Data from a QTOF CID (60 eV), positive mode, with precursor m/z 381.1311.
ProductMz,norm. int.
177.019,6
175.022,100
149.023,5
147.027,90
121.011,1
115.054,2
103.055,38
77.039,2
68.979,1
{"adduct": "[M+H]+", "neutral_mass": "380.1228", "precursor_ion": "C18H25N2O3S2+", "diagnostic_ions": "77.039 = phenyl", "formula": "C18H24N2O3S2", "rdbe": "8", "groups": "amide, sulfonamide, benzene ring, piperidine, thiophene", "smiles": "C1(CCNS(C)(=O)=O)CCCCN1C(=O)c1cc2cc(C)ccc2s1"}
